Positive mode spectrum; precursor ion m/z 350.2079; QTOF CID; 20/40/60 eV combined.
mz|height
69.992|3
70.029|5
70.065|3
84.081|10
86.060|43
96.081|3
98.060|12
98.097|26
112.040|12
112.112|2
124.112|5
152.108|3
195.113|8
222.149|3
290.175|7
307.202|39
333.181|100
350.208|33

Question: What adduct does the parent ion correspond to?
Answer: [M+H]+
Question: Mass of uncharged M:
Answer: 349.2002
Question: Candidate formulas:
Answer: C18H27N3O4 (+1.3 ppm), C15H28FN3O5 (-1.9 ppm), C11H24FN9O3 (+5.8 ppm), C17H30F2NO2P (+6.9 ppm); 28 CHNOPSFCl formulas within 10 ppm
Question: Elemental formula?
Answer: C18H27N3O4
Question: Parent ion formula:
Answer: C18H28N3O4+
Question: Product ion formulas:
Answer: 333.181 C18H25N2O4+; 307.202 C17H27N2O3+; 112.040 C5H6NO2+; 98.097 C6H12N+; 86.060 C4H8NO+
Question: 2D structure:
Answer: CCOc1ccccc1OC1CCN(CCCC(=O)NC(N)=O)CC1
